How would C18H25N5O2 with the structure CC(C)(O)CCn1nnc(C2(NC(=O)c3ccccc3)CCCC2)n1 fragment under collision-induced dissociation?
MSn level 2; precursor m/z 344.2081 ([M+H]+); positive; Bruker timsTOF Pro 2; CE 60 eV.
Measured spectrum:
65.0394   3 = C5H5+;
67.0546   10 = C5H7+;
77.0390   100 = C6H5+;
79.0547   44 = C6H7+;
81.0450   3;
81.0703   18;
91.0545   3;
94.0658   27 = C6H8N+;
105.0342   64 = C7H5O+;
109.0774   3;
122.0611   3 = C7H8NO+;
137.0830   23 = C6H9N4+
CCS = 186.6
